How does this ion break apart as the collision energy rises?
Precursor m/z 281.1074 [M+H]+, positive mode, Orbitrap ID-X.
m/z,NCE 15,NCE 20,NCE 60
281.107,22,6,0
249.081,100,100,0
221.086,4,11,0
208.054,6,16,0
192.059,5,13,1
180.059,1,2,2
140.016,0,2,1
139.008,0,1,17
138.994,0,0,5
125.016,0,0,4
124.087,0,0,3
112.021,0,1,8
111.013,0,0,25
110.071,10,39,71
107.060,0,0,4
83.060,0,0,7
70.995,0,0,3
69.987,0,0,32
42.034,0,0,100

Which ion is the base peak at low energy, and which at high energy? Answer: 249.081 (C11H13N4OS+) and 42.034 (C2H4N+), respectively.
For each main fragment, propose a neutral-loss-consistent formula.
249.081 C11H13N4OS+, 221.086 C10H13N4S+, 111.013 C5H5NS+, 110.071 C5H8N3+, 42.034 C2H4N+
Which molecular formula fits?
C12H16N4O2S
Which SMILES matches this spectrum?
COCc1nc(C)c(C(=O)N(C)c2cnn(C)c2)s1
